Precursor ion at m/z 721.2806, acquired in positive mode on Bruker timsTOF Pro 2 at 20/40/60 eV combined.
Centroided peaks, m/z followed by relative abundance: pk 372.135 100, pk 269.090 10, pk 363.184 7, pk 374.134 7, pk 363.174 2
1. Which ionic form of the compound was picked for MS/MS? [2M+Na]+
2. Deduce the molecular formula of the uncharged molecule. C17H23N3O3S
3. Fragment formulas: 269.090 C13H14N2NaO3+
4. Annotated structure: N1(C(=O)NC2CCN(C(=O)COc3ccccc3)C2)CCSCC1
